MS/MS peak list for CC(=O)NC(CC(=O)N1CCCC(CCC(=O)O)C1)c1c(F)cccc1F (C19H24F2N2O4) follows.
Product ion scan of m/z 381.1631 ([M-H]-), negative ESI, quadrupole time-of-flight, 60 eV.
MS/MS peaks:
    73.010   5%
    93.015   100%
    113.021   100%
    124.033   4%
    134.101   2%
    135.025   36%
    137.039   3%
    137.041   3%
    156.103   67%
    160.041   5%
    162.036   12%
    163.019   2%
    184.038   4%
    184.044   3%
    230.134   2%
